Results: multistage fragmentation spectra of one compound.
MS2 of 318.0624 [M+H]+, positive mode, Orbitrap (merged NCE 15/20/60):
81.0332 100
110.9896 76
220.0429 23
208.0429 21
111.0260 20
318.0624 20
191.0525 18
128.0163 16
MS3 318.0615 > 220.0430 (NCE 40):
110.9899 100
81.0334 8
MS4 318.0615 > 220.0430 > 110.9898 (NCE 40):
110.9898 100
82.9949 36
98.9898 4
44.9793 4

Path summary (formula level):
C16H16NO2S2+ -(C5H6S)-> C11H10NO2S+ -(C6H7NO)-> C5H3OS+
Question: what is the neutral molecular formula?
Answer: C16H15NO2S2
Question: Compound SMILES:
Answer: O=C(c1cccs1)N(CCc1cccs1)Cc1ccoc1
